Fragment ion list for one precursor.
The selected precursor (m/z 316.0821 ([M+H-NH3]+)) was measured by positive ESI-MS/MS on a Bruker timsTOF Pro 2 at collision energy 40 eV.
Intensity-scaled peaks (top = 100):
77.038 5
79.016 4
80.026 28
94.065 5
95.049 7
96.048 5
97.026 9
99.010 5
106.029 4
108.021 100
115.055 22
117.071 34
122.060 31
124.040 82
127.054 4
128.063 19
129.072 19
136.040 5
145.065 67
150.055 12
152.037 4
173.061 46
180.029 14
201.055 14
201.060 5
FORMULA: C16H16N2O6
SMILES: NC(=O)CC(NC(=O)c1ccc(COc2ccccc2)o1)C(=O)O
